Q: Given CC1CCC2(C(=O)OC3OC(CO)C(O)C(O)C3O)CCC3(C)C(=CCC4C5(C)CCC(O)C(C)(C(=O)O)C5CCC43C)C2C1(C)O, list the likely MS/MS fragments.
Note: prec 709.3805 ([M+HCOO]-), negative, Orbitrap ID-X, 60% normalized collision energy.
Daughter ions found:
5–30 %: [101.0241 [C4H5O3-]]
> 30 %: [59.0135 [C2H3O2-]; 71.0135 [C3H3O2-]; 71.0499 [C4H7O-]; 421.3096 [C29H41O2-]; 439.3199 [C29H43O3-]; 483.3104 [C30H43O5-]; 501.3209 [C30H45O6-]]
